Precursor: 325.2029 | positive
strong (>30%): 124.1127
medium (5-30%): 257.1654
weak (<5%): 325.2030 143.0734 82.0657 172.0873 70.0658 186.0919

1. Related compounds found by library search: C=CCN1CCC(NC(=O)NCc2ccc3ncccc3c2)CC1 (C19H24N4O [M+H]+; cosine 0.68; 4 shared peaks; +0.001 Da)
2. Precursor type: [M+H]+
3. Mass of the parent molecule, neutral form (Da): 324.1950
4. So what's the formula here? C19H24N4O
5. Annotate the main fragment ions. 257.1654 C16H21N2O+; 124.1127 C8H14N+
6. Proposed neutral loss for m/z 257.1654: C3H4N2
7. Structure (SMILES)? O=C(Nc1ccc(Cn2cccn2)cc1)C(C1CC1)N1CCCC1
8. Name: 2-cyclopropyl-N-{4-[(1H-pyrazol-1-yl)methyl]phenyl}-2-(pyrrolidin-1-yl)acetamide
9. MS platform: Bruker timsTOF Pro 2
10. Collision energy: 20/40/60 eV combined
11. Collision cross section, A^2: 190.1
